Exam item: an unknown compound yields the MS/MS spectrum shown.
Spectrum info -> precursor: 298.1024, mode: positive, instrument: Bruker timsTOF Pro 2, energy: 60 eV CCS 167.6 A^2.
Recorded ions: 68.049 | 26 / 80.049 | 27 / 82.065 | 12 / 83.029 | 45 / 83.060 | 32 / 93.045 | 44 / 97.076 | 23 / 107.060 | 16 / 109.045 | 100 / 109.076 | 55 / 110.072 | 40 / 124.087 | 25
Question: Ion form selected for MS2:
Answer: [M+H]+
Question: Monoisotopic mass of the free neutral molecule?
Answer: 297.0947
Question: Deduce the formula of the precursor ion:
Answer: C13H17FN3O2S+
Question: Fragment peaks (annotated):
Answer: 124.087 C6H10N3+, 109.076 C6H9N2+, 109.045 C7H6F+, 107.060 C6H7N2+, 97.076 C5H9N2+, 93.045 C5H5N2+, 83.060 C4H7N2+, 80.049 C5H6N+
Question: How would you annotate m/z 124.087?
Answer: C6H10N3+
Question: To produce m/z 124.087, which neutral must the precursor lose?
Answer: C7H7FO2S
Question: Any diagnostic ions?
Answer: 109.045 = fluorobenzyl
Question: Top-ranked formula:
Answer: C13H16FN3O2S
Question: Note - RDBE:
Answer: 7
Question: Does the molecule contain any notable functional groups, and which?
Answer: sulfonamide; benzene ring; pyrazole; aryl fluoride
Question: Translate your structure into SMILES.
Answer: Cc1cc(F)ccc1S(=O)(=O)NCc1cn(C)nc1C
